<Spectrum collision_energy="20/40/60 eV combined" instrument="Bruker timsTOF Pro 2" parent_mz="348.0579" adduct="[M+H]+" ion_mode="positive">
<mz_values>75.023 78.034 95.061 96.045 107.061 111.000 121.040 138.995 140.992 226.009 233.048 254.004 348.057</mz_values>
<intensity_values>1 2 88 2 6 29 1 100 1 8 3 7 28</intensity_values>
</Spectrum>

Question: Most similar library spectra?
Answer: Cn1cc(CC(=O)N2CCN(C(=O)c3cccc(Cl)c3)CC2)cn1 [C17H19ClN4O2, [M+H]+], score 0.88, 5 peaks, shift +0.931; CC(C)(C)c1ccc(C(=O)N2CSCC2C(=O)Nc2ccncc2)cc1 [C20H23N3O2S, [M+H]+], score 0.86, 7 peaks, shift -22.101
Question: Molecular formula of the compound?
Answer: C16H14ClN3O2S
Question: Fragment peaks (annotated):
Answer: 254.004 C11H9ClNO2S+; 226.009 C10H9ClNOS+; 138.995 C7H4ClO+; 111.000 C6H4Cl+; 95.061 C5H7N2+
Question: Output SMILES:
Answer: O=C(Nc1ccncc1)C1CSCN1C(=O)c1ccc(Cl)cc1
